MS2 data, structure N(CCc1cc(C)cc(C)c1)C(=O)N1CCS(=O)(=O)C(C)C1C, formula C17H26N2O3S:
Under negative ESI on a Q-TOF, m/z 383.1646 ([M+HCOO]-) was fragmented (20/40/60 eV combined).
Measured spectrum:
162.0583 999 C6H12NO2S-
337.1607 613 C17H25N2O3S-
217.1353 522 C13H17N2O-
162.0666 139
213.0348 53
63.9641 31 O2S-
78.9866 28 CH3O2S-
Ion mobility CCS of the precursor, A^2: 189.6
